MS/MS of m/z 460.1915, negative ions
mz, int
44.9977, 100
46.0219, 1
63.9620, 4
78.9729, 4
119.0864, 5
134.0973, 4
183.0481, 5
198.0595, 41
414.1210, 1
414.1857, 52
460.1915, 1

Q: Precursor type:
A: [M+HCOO]-
Q: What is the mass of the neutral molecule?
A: 415.1930
Q: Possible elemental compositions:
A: C22H29N3O3S (+0.8 ppm), C15H29N9OS2 (-0.8 ppm), C15H35ClN5O2PS (-1.1 ppm), C15H23F6N7 (+3.3 ppm); 52 CHNOPSFCl formulas within 5 ppm
Q: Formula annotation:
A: C22H29N3O3S
Q: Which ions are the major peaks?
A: 414.1857 C22H28N3O3S-; 198.0595 C9H12NO2S-; 183.0481 C9H11O2S-; 119.0864 C9H11-; 78.9729 HNO2S-; 63.9620 O2S-
Q: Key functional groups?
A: amide, sulfonamide, benzene ring, pyridine, piperidine
Q: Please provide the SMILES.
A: Cc1cc(C)c(S(=O)(=O)N2CCC(C(=O)NCc3ccc(C)nc3)CC2)c(C)c1
Q: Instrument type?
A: Orbitrap ID-X
Q: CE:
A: NCE 15/20/60 merged
